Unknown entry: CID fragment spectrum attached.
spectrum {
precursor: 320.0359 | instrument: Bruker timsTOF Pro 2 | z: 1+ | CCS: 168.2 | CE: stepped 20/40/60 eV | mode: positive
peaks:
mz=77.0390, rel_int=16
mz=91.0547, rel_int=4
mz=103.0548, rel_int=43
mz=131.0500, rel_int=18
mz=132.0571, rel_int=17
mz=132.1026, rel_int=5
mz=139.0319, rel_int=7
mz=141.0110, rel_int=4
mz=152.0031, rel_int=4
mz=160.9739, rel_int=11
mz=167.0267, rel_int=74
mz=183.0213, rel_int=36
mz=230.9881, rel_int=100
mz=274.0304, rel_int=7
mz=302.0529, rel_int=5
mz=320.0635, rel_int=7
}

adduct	[M+H]+
formula	C12H14ClNO5S
smiles	CC1Cc2cc(S(=O)(=O)N(C)CC(=O)O)cc(Cl)c2O1
